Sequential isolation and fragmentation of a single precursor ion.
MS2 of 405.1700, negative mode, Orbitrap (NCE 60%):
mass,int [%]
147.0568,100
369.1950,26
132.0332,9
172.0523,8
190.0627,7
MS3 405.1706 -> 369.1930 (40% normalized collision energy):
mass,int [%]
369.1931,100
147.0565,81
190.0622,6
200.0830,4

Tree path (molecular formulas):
C20H26ClN4O3- -(ClH)-> C20H25N4O3-
{"adduct": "[M+Cl]-", "formula": "C20H26N4O3", "smiles": "Cn1c(=O)[nH]c2ccc(C(=O)NC3CCN(C(=O)C4CCCCC4)C3)cc21"}
